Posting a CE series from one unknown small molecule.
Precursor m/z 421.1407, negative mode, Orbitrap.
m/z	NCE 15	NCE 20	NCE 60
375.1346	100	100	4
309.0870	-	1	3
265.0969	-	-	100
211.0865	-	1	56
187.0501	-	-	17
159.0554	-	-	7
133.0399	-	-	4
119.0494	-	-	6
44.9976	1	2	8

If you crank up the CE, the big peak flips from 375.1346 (C22H19N2O4-) to 265.0969 (C16H13N2O2-).
- How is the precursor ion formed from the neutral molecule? [M+HCOO]-
- Determine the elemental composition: C22H20N2O4
- Proposed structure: O=C(Nc1cccc(NC(=O)C2C3CC4OC(=O)C2C4C3)c1)c1ccccc1
